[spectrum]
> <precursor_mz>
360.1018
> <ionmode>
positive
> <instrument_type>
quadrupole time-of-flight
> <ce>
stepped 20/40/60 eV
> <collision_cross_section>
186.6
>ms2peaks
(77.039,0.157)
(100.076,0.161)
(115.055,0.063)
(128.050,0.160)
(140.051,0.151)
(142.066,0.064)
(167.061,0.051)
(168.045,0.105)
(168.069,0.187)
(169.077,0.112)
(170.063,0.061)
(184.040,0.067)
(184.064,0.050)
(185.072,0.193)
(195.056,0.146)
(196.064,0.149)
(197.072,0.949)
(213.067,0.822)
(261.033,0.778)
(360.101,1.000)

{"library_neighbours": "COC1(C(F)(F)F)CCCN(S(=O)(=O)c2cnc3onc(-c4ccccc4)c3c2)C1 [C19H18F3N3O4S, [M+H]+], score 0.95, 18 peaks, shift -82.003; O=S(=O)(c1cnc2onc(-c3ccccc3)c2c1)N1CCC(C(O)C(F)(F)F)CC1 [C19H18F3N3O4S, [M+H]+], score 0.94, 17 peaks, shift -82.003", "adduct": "[M+H]+", "candidate_formulas": "C13H20ClF2NO6 (-0.6 ppm), C17H17N3O4S (+1.5 ppm), C13H24F2NO2PS2 (-2.5 ppm); 103 CHNOPSFCl formulas within 10 ppm", "formula": "C17H17N3O4S", "diagnostic_ions": "77.039 = phenyl", "groups": "alcohol, sulfonamide, benzene ring, pyridine, piperidine", "smiles": "O=S(=O)(c1cnc2onc(-c3ccccc3)c2c1)N1CCC(O)CC1"}
